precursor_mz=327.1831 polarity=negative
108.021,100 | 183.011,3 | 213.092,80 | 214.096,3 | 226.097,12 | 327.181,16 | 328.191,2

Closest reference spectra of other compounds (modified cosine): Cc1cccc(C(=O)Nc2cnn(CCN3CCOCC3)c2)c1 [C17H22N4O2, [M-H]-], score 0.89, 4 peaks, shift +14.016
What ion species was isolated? [M-H]-
Formulas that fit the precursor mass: C10H26ClFN8O (+0.5 ppm), C18H24N4O2 (+1.4 ppm), C16H29N2O3P (-3.7 ppm); 30 CHNOPSFCl formulas within 10 ppm
Based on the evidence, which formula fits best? C18H24N4O2
functional_groups: amide; tertiary amine; benzene ring; morpholine; pyrazole
Tentative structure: Cc1cc(C)cc(C(=O)Nc2cnn(CCN3CCOCC3)c2)c1
Which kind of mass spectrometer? Bruker timsTOF Pro 2
CE: 40 eV
Collision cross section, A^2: 194.4
